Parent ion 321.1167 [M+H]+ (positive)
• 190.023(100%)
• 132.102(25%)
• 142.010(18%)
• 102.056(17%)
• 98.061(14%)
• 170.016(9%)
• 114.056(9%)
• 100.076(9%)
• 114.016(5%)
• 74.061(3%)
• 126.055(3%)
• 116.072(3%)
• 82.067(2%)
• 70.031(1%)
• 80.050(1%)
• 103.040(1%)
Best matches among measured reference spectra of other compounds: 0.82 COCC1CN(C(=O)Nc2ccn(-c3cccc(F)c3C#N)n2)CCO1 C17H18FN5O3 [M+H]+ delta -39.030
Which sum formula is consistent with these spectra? C12H15F3N4O3
Top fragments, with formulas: 190.023 C6H3F3N3O+, 170.016 C6H2F2N3O+, 132.102 C6H14NO2+, 114.056 C5H8NO2+, 102.056 C4H8NO2+, 100.076 C5H10NO+, 98.061 C5H8NO+, 74.061 C3H8NO+
What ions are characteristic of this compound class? 100.076 = methylene-morpholinium
Write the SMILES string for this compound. COCC1CN(C(=O)Nc2ccc(C(F)(F)F)nn2)CCO1
Instrument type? Bruker timsTOF Pro 2
Collision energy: 40 eV
CCS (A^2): 166.5
